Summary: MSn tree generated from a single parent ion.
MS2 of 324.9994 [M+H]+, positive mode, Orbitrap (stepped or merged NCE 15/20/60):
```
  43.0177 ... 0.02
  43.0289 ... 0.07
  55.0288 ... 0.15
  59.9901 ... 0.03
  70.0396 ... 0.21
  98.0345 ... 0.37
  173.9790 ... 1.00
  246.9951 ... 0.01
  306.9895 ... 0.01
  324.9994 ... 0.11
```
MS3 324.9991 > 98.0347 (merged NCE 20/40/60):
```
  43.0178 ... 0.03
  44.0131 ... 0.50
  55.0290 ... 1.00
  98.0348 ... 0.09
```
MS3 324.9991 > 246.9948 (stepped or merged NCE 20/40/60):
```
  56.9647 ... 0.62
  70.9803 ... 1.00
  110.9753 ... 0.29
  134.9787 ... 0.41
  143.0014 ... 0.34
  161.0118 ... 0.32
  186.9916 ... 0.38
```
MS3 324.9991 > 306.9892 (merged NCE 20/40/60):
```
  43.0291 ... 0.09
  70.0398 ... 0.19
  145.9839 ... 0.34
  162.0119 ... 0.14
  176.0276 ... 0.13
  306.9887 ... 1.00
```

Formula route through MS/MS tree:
C10H9N6OS3+ -(H2O)-> C10H7N6S3+
{"formula": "C10H8N6OS3", "smiles": "Nc1nnc(SCC(=O)Nc2cccc3nsnc23)s1"}
